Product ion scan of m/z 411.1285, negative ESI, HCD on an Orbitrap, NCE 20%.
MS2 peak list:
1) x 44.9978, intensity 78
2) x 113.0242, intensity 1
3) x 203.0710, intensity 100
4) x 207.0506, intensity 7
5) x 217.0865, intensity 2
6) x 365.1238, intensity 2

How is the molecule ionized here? [M+HCOO]-. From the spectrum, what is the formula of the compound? C18H22O8. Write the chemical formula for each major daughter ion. 207.0506 C7H11O7-, 203.0710 C12H11O3-, 44.9978 CHO2-. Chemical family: Carbohydrates and carbohydrate conjugates. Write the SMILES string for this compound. C1(OC(=O)c2ccc3c(c2)CC(C(=C)C)O3)OC(CO)C(O)C(O)C1O.
